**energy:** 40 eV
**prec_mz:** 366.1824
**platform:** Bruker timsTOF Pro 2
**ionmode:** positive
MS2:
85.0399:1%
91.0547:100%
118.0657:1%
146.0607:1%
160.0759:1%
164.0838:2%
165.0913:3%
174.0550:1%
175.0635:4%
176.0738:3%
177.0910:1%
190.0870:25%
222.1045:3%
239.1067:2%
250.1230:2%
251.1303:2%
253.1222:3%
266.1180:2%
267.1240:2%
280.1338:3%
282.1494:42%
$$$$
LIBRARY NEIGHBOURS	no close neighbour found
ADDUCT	[M+H]+
FORMULA	C21H23N3O3
NAME	6,7-dimethoxy-2-[(5-methyl-1,3,4-oxadiazol-2-yl)methyl]-1-phenyl-1,2,3,4-tetrahydroisoquinoline
SMILES	COc1cc2c(cc1OC)C(c1ccccc1)N(Cc1nnc(C)o1)CC2
